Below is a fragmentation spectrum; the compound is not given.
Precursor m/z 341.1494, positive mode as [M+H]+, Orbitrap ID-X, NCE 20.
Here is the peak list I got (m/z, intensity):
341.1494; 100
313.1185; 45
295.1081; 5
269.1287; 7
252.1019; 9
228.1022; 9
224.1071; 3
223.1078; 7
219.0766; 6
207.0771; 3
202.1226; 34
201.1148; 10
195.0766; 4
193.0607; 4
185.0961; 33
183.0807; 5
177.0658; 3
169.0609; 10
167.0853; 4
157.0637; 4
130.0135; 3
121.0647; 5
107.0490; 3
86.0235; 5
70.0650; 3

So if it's [M+H]+, the molecule itself is 341.1494 - 1.0073 = 340.1421 Da.
Neutral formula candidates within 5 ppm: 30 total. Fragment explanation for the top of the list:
C17H22F2N2OS +0.1 ppm, 81%
C19H20N2O4 -0.5 ppm, 98%
C9H18F2N8O4 +0.6 ppm, 95%
C10H22FN6O4P -0.9 ppm, 95%
C19H20N2O4 was retained as the molecular formula: -0.5 ppm, RDBE 11, best fragment agreement.
Candidate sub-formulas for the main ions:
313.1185 C17H17N2O4+, loss of ethylene (C2H4)
269.1287 C16H17N2O2+, loss of C3H4O2
228.1022 C14H14NO2+, loss of C5H7NO2
202.1226 C13H16NO+, loss of C6H5NO3
201.1148 C13H15NO+, loss of C6H6NO3
185.0961 C13H13O+, loss of C6H8N2O3
169.0609 C7H9N2O3+, loss of C12H12O
Suggested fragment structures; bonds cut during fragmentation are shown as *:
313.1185 *Oc1nc(C(=O)N2CCCC3(C=Cc4ccccc4O3)C2)co1
228.1022 *C(=O)N1CCCC2(C=Cc3ccccc3O2)C1
202.1226 *N1CCCC2(C=Cc3ccccc3O2)C1
201.1148 *N1CCCC2(C=Cc3ccccc3O2)C1
It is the C19H20N2O4 compound drawn as CCOc1nc(C(=O)N2CCCC3(C=Cc4ccccc4O3)C2)co1.
